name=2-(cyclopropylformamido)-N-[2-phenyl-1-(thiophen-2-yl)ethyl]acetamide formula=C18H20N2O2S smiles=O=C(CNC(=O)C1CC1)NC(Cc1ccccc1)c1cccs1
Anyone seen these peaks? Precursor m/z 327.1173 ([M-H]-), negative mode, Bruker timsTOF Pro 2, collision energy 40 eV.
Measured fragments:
over 30%: 84.0462	141.0678
5 to 30%: 118.0669	123.0567	124.0405	236.0628
up to 5%: 107.0598	116.0525	168.0802	202.0659	202.0720	236.0841
